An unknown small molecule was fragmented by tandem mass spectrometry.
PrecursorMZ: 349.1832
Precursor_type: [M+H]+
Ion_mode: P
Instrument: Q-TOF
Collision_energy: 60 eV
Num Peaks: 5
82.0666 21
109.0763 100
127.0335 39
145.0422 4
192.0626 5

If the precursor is [M+H]+, then M = 349.1832 - 1.0073 = 348.1759 Da.
46 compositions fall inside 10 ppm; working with C18H22F2N4O (-0.7 ppm; RDBE 9).
Annotated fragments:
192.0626 C11H8F2N+, loss of C7H15N3O
127.0335 C7H5F2+, loss of C11H18N4O
109.0763 C6H9N2+, loss of C12H14F2N2O
82.0666 C5H8N+, loss of C13H15F2N3O
Identified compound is 1-[(2,4-difluorophenyl)methyl]-3-{[1-(1-methyl-1H-pyrazol-5-yl)ethyl]amino}piperidin-2-one; C18H22F2N4O; CC(NC1CCCN(Cc2ccc(F)cc2F)C1=O)c1ccnn1C
